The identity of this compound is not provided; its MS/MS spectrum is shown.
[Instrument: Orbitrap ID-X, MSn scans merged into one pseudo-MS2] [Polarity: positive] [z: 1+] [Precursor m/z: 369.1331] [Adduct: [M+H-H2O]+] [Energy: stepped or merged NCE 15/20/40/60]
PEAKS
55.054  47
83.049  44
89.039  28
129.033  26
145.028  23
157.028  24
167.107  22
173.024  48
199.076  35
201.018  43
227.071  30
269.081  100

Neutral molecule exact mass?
386.1366
State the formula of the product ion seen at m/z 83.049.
C5H7O+
MolecularFormula:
C21H22O7
From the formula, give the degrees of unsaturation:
11
Chemical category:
Coumarins and derivatives / Furanocoumarins
Key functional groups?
ester, alcohol, benzene ring, furan
What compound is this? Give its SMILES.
CC=C(C)C(=O)OC(C)(C)C(O)COc1c2occc2cc2ccc(=O)oc12
